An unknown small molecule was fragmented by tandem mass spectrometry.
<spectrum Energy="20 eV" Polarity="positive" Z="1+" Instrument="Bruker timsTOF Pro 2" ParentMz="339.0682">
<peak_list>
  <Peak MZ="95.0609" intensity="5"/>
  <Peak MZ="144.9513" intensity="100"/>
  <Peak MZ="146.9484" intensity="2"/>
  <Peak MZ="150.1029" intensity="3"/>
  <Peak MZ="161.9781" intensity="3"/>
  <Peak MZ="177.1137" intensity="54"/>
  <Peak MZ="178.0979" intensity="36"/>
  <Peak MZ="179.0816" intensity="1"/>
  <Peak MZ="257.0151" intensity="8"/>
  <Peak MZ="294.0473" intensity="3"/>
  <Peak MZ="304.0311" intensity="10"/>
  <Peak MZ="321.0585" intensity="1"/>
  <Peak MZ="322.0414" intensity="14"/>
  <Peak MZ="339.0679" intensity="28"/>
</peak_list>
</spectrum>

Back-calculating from [M+H]+, 339.0682 - 1.0073 yields a neutral mass of 338.0609 Da.
Considering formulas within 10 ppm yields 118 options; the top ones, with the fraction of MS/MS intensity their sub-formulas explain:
C10H16FN4O4PS -1.4 ppm, 99%
C14H15ClN4O2S +1.5 ppm, 99%
C11H16ClFN4O3S -1.9 ppm, 99%
C13H15N4O3PS +2.0 ppm, 99%
Spectrum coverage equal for C14H15ClN4O2S and C13H15N4O3PS. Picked C14H15ClN4O2S, +1.5 ppm, RDBE 9.
Main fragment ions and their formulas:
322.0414 C14H13ClN3O2S+, loss of ammonia (H3N)
304.0311 C14H11ClN3OS+, loss of H5NO
257.0151 C10H10ClN2O2S+, loss of C4H6N2
178.0979 C9H12N3O+, loss of C5H4ClNOS
177.1137 C9H13N4+, loss of C5H3ClO2S
161.9781 C5H5ClNOS+, loss of C9H11N3O
150.1029 C8H12N3+, loss of C6H4ClNO2S
144.9513 C5H2ClOS+, loss of C9H14N4O
95.0609 C5H7N2+, loss of C9H9ClN2O2S
Assign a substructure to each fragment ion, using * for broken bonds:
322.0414 *C(=O)CCC(NC(=O)c1ccsc1Cl)C(*)c1ccnn1C
257.0151 *C1NC(=O)CCC1NC(=O)c1ccsc1Cl
178.0979 *C1CCC(=O)NC1c1ccnn1C
161.9781 *NC(=O)c1ccsc1Cl
On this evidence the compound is 2-chloro-N-[(2R,3R)-2-(1-methyl-1H-pyrazol-5-yl)-6-oxopiperidin-3-yl]thiophene-3-carboxamide (C14H15ClN4O2S), SMILES Cn1nccc1C1NC(=O)CCC1NC(=O)c1ccsc1Cl.
